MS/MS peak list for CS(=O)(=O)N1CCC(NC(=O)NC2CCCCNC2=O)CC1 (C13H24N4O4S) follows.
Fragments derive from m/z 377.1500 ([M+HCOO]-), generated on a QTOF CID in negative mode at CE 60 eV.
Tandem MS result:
m/z	INTENSITY
127.0882	100
110.0608	33
93.9967	8
108.0452	8
109.0759	6
CCS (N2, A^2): 187.6
